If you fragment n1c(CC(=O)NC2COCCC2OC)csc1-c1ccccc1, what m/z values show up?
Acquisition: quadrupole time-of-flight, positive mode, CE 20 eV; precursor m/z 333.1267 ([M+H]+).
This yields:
83.049 7
100.076 4
115.076 3
174.038 19
202.033 31
219.060 4
301.101 44
315.117 2
333.127 100
CCS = 183.0
